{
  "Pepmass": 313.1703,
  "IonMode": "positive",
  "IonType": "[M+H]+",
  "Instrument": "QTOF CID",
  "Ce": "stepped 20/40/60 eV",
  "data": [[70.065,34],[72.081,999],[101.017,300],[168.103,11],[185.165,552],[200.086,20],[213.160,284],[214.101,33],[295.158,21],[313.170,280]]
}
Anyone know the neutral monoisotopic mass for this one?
312.1620
Which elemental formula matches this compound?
C14H24N4O2S
Known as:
2-[(2S)-2-(dimethylamino)propanamido]-4-methyl-N-(1,3-thiazol-2-yl)pentanamide
Give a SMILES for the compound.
CC(C)CC(NC(=O)C(C)N(C)C)C(=O)Nc1nccs1
